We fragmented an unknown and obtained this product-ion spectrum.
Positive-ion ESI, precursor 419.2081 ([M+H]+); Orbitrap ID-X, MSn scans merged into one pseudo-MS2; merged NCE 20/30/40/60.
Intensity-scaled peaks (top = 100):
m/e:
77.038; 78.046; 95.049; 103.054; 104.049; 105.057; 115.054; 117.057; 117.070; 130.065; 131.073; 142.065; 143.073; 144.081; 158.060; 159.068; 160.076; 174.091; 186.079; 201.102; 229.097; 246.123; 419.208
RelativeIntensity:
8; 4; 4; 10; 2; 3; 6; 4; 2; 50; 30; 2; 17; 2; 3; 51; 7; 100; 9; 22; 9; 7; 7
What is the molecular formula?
C24H26N4O3
Annotation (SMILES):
COc1ccc(-c2n[nH]c(C)c2CC(=O)NCCc2c[nH]c3ccc(OC)cc23)cc1
